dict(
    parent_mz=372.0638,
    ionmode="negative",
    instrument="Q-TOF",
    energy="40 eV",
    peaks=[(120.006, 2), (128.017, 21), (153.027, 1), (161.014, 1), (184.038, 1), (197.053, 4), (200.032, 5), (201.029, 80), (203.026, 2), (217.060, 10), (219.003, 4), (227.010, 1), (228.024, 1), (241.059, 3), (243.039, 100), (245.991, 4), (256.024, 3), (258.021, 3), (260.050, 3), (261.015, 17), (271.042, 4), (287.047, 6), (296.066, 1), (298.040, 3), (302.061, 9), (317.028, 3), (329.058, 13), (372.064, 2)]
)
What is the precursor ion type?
[M-H]-
From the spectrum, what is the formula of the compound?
C15H14F3N3O3S
What's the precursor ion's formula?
C15H13F3N3O3S-
What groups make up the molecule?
amide; methoxy; benzene ring; thiazole; trifluoromethyl
Which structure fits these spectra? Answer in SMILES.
COCc1nc(C(=O)Nc2ccc(NC(C)=O)cc2C(F)(F)F)cs1
